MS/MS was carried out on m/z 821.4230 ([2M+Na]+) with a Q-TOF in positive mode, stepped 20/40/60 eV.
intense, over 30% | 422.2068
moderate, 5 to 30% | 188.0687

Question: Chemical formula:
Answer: C22H29N3O4
Question: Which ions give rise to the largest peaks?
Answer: 188.0687 C9H11NNaO2+
Question: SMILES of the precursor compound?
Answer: CCOc1ccccc1N1CCN(C(=O)C(C)(O)Cn2ccc(C)cc2=O)CC1
Question: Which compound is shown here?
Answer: 1-{3-[4-(2-ethoxyphenyl)piperazin-1-yl]-2-hydroxy-2-methyl-3-oxopropyl}-4-methyl-1,2-dihydropyridin-2-one
